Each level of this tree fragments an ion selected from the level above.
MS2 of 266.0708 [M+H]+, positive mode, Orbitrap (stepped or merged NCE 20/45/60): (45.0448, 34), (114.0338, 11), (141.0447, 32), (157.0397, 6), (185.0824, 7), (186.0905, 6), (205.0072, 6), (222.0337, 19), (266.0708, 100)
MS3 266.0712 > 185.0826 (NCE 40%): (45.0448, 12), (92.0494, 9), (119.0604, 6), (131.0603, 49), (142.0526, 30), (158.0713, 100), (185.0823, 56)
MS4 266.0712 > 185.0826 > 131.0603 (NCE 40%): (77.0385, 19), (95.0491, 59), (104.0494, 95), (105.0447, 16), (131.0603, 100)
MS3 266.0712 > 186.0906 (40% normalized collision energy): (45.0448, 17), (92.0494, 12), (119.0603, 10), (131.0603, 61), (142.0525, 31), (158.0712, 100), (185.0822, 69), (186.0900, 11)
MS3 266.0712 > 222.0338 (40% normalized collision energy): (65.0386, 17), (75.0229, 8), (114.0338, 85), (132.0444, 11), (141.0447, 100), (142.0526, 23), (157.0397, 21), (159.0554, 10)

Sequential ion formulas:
C10H12N5O2S+ -(H3NO2S)-> C10H9N4+ -(C2H2N2)-> C8H7N2+
C10H12N5O2S+ -(H2NO2S)-> C10H10N4+
C10H12N5O2S+ -(CH4N2)-> C9H8N3O2S+
- Composition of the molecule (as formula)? C10H11N5O2S
- Candidate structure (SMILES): Nc1cc(Nc2ccc(S(N)(=O)=O)cc2)ncn1
- Which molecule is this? 4-[(6-AMINO-4-PYRIMIDINYL)AMINO]BENZENESULFONAMIDE
